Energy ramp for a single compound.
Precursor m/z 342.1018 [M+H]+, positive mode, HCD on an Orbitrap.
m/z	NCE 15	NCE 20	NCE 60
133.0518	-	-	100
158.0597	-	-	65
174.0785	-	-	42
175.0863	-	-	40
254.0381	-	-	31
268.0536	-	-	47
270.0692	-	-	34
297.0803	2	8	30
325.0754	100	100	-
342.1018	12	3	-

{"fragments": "325.0754 C16H13N4O2S+, 297.0803 C15H13N4OS+, 268.0536 C14H10N3OS+, 254.0381 C13H8N3OS+, 175.0863 C10H11N2O+, 158.0597 C10H8NO+", "formula": "C16H15N5O2S", "smiles": "COc1ccc(-c2ccnn2-c2ccc(SCC(N)=O)nn2)cc1"}
